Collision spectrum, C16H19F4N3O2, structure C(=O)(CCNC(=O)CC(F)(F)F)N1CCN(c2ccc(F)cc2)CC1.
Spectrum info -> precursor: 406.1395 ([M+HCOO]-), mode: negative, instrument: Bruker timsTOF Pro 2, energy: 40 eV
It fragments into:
strong (>30%): 126.017
medium (5-30%): 221.108 179.101 179.097
weak (<5%): 221.120 136.058 95.030
